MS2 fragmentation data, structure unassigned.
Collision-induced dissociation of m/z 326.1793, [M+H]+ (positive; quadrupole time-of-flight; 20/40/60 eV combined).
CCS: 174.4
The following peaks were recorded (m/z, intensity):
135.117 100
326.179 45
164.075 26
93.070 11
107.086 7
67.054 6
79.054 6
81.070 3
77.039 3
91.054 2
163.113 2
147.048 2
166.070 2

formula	C17H27NO3S
smiles	CS(=O)(=O)CC1(CNC(=O)C2C3CC4CC(C3)CC2C4)CC1
